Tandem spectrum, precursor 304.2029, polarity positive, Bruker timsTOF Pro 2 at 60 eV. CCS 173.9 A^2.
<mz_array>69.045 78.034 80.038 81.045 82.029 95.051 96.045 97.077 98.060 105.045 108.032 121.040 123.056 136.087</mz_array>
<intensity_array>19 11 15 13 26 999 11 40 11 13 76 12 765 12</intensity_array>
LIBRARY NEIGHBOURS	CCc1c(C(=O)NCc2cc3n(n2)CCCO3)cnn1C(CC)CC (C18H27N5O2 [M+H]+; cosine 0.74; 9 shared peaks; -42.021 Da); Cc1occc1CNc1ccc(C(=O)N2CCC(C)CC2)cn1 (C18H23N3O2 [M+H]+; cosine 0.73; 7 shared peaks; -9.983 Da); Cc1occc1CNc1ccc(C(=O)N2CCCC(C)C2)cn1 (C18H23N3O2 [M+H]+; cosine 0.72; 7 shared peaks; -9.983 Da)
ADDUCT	[M+H]+
FORMULA	C17H25N3O2
FRAGMENTS	123.056 C6H7N2O+, 97.077 C5H9N2+
SMILES	CCc1c(C(=O)N(C)Cc2ccoc2C)cnn1C(C)(C)C
